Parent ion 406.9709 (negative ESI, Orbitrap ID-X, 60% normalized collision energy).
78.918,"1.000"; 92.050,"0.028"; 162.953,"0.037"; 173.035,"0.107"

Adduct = [M-H]-
Formula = C16H13BrN2O4S
Fragments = 173.035 C9H5N2O2-, 78.918 Br-
Groups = amide, lactam, sulfone, benzene ring, aryl bromide
Smiles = CS(=O)(=O)c1ccc(Br)c(C(=O)Nc2ccc3c(c2)C(=O)NC3)c1
